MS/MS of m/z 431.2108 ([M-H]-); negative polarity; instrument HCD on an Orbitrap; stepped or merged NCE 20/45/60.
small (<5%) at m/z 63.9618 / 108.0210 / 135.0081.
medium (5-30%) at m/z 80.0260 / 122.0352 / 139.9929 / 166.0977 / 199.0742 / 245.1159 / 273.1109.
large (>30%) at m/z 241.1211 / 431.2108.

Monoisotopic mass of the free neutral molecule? 432.2195. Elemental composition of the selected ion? C22H31N4O3S-. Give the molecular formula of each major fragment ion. 199.0742 C11H9N3O-, 166.0977 C8H12N3O-, 122.0352 C5H4N3O-, 63.9618 O2S-. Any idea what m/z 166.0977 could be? C8H12N3O-. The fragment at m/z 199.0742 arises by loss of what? C11H22NO2S. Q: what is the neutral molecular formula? C22H32N4O3S. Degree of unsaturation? 9. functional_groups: amide; sulfonamide; benzene ring; pyrazole. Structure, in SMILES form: CCN(C1CCCCC1)S(=O)(=O)c1ccc(C(=O)Nc2cc(C)nn2C(C)C)cc1.
